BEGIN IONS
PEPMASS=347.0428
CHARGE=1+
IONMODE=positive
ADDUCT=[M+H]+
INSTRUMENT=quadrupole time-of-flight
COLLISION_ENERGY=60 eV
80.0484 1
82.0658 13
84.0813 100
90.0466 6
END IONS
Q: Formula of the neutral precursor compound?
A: C13H19BrN2O2S
Q: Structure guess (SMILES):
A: Cc1c(Br)cccc1S(=O)(=O)N(C)C1CCNCC1
